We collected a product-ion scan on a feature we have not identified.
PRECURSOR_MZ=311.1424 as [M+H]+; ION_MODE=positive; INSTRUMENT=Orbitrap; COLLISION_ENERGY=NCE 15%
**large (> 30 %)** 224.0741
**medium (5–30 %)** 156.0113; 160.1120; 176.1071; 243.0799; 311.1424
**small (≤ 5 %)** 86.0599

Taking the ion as [M+H]+, the neutral mass is 311.1424 - 1.0073 = 310.1351 Da.
Elemental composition C15H22N2O3S (0.0 ppm, RDBE 6), picked from 16 formulas within 5 ppm.
Top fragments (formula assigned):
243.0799 C10H15N2O3S+, loss of C5H8
224.0741 C11H14NO2S+, loss of morpholine (C4H9NO)
160.1120 C11H14N+, loss of C4H9NO3S
156.0113 C6H6NO2S+, loss of C9H17NO
Give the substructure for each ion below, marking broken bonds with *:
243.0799 *Nc1ccc(S(=O)(=O)N2CCOCC2)cc1
224.0741 *S(=O)(=O)c1ccc(NC2CCCC2)cc1
160.1120 *c1ccc(NC2CCCC2)cc1
156.0113 *Nc1ccc(S(*)(=O)=O)cc1
ID: O=S(=O)(c1ccc(NC2CCCC2)cc1)N1CCOCC1  FORMULA: C15H22N2O3S
